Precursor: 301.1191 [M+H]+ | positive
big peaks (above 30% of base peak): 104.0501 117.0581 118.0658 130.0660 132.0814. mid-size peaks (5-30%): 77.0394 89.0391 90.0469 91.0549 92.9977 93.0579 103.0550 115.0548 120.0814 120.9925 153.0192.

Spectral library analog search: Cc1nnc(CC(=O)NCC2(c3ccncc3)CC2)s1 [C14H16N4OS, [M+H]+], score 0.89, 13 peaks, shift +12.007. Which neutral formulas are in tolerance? C16H16N2O4 (+2.7 ppm), C16H17ClN4 (-7.8 ppm), C16H19ClF2O (+8.6 ppm), C11H14F2N6O2 (-9.4 ppm); 41 CHNOPSFCl formulas within 10 ppm. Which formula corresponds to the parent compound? C16H16N2O4. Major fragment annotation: 132.0814 C9H10N+; 130.0660 C9H8N+; 118.0658 C8H8N+; 117.0581 C8H7N+; 104.0501 C7H6N+. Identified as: methyl 5-({[1-(pyridin-4-yl)cyclopropyl]methyl}carbamoyl)furan-3-carboxylate. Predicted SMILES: COC(=O)c1coc(C(=O)NCC2(c3ccncc3)CC2)c1. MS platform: Bruker timsTOF Pro 2. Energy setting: 60 eV. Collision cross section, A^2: 176.0.
